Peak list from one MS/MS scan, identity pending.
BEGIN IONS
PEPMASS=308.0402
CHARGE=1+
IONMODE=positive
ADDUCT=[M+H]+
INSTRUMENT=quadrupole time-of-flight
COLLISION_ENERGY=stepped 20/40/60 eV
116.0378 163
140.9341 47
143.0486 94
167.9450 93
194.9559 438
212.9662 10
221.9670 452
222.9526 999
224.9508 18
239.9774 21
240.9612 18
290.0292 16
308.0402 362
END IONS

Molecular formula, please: C13H14BrN3O
Structure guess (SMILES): O=C(NCC1CCC1)c1cc(Br)cc2[nH]cnc12
